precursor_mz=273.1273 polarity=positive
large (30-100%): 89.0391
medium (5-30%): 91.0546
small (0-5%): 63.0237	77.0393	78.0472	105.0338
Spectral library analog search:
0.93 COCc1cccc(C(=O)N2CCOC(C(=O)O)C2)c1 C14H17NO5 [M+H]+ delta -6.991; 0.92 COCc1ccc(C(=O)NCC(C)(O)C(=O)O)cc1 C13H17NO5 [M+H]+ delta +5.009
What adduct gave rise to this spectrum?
[M+H]+
Composition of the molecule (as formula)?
C12H20N2O3S
Note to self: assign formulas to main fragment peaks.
91.0546 C7H7+; 89.0391 C7H5+; 77.0393 C6H5+
Give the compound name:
N-(2-amino-2-methylpropyl)-3-(methoxymethyl)benzene-1-sulfonamide
Proposed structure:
COCc1cccc(S(=O)(=O)NCC(C)(C)N)c1
Instrument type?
Bruker timsTOF Pro 2
Collision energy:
60 eV
CCS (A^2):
167.4
